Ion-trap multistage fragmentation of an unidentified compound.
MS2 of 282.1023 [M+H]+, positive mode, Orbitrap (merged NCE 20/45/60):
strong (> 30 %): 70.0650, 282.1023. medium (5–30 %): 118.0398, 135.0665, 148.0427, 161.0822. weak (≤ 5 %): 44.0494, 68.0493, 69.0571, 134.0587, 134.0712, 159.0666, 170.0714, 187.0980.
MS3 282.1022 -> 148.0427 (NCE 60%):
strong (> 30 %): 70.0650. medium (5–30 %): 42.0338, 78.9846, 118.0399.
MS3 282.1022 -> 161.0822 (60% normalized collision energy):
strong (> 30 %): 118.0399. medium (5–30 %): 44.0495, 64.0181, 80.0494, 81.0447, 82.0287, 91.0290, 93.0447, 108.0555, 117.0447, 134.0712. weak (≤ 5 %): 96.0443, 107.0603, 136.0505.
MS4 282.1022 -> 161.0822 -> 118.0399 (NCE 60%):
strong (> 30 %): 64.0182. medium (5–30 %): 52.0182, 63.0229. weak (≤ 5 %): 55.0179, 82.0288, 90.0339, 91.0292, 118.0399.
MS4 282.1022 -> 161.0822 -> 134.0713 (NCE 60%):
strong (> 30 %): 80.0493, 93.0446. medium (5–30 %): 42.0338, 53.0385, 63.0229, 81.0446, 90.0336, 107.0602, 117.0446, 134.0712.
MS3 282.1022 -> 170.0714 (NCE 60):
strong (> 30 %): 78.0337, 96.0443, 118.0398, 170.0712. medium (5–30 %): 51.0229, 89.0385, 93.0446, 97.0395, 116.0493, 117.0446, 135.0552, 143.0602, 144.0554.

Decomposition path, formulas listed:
C11H16N5O2S+ -(C6H6N4)-> C5H10NO2S+
C11H16N5O2S+ -(C3H7NO2S)-> C8H9N4+ -(C2H5N)-> C6H4N3+
C11H16N5O2S+ -(C3H7NO2S)-> C8H9N4+ -(CHN)-> C7H8N3+
C11H16N5O2S+ -(CH8N2O2S)-> C10H8N3+
1. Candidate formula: C11H15N5O2S
2. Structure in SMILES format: CS(=O)(=O)NC1CC(Nc2ncnc3[nH]ccc23)C1
